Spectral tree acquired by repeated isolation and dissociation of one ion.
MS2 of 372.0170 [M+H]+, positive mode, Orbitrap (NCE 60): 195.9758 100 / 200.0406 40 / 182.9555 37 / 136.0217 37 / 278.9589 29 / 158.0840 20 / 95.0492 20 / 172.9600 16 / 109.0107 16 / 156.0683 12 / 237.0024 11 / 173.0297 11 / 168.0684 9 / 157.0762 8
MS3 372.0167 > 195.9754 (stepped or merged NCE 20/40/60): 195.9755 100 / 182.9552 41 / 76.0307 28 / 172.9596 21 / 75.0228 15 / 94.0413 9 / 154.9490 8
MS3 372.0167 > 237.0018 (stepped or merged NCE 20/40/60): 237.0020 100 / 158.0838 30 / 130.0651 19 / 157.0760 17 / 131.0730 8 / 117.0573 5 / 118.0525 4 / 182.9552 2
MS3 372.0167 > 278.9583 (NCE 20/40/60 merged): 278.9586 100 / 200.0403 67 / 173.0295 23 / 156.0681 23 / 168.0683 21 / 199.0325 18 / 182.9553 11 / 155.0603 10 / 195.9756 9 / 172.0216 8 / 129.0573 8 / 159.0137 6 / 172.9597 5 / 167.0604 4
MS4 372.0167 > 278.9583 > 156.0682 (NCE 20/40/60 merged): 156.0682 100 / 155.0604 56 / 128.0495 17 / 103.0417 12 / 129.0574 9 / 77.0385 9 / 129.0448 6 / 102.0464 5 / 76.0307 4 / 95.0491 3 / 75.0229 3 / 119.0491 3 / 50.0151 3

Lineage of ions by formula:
C17H15BrN3S+ -(C7H5NS)-> C10H10BrN2+
C17H15BrN3S+ -(C6H7N)-> C11H8BrN2S+ -(CBrS)-> C10H8N2+
Elemental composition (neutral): C17H14BrN3S. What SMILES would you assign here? Cc1c(C(=S)Nc2ccccc2)cnn1-c1ccc(Br)cc1. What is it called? 1-(4-bromophenyl)-5-methyl-N-phenyl-1H-pyrazole-4-carbothioamide.
